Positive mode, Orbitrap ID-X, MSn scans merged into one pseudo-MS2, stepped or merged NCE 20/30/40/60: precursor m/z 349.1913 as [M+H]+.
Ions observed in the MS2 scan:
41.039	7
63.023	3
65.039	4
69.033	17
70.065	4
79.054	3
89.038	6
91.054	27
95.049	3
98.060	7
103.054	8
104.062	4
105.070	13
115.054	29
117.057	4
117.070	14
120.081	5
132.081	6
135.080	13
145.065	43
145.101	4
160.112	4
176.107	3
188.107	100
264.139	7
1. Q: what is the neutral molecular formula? C22H24N2O2
2. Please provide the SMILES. C1CCN(Cc2ccc(CNC(=O)c3cccc4c3CCC4)cc2)C1=O
